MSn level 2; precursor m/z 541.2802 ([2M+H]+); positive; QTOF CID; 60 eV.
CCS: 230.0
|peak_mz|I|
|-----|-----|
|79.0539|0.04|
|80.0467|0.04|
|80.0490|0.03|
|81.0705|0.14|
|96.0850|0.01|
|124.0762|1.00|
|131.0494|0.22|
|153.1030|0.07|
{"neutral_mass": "270.1368", "formula": "C16H18N2O2", "rdbe": "9", "smiles": "C(=O)(NCc1coc2ccccc12)N1CC2CCC1C2", "name": "N-[(1-benzofuran-3-yl)methyl]-2-azabicyclo[2.2.1]heptane-2-carboxamide"}
